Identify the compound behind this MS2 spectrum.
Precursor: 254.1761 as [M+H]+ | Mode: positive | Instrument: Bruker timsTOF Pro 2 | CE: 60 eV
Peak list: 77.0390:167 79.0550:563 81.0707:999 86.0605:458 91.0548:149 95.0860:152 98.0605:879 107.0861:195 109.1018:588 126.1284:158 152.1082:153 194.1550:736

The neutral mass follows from [M+H]+ as 254.1761 - 1.0073 = 253.1688 Da.
For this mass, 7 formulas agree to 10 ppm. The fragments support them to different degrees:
C11H24FNO4 -0.4 ppm, 14%
C14H23NO3 +4.1 ppm, 100%
C12H20FN5 -5.7 ppm, 71%
C8H24N5O2P +8.1 ppm, 29%
No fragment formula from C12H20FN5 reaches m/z 152.1082, yet C14H23NO3 explains it as C9H14NO+.
We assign C14H23NO3, which fits the MS/MS peaks best (+4.1 ppm; RDBE = 4).
Explained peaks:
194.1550 C12H20NO+, loss of C2H4O2
109.1018 C8H13+, loss of C6H11NO3
107.0861 C8H11+, loss of C6H13NO3
98.0605 C5H8NO+, loss of C9H16O2
86.0605 C4H8NO+, loss of C10H16O2
81.0707 C6H9+, loss of C8H15NO3
79.0550 C6H7+, loss of C8H17NO3
Confirmed: C1CCCC12CCN(C(=O)CCCC(=O)OC)C2 (C14H23NO3).
